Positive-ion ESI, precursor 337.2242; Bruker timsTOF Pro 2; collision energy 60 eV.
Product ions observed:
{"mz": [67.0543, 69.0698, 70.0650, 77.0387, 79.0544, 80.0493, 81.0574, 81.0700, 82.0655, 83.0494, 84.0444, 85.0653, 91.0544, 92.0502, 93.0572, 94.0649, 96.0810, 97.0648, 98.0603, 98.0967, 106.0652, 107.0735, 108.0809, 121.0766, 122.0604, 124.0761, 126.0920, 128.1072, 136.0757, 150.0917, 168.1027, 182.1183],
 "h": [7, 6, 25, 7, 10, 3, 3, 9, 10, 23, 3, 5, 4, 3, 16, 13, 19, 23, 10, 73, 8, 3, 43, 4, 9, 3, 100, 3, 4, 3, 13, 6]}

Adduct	[M+H]+
Neutral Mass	336.2161
Precursor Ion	C17H29N4O3+
Fragments	126.0920 C7H12NO+, 108.0809 C7H10N+, 98.0967 C6H12N+
Formula	C17H28N4O3
Rdbe	6
Groups	amide, alcohol, tertiary amine, piperidine
Smiles	CCCCc1nc(CN2CCC(C(O)C(=O)NC3CC3)CC2)no1
Name	2-{1-[(5-butyl-1,2,4-oxadiazol-3-yl)methyl]piperidin-4-yl}-N-cyclopropyl-2-hydroxyacetamide
